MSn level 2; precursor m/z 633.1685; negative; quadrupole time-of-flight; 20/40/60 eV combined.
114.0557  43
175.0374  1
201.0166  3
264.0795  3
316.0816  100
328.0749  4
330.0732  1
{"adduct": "[2M-H]-", "neutral_mass": "317.0875", "formula": "C14H14F3NO4", "fragments": "114.0557 C5H8NO2-", "rdbe": "7", "smiles": "c1(CC(=O)N2CCC(C(=O)O)C2)ccc(OC(F)(F)F)cc1"}
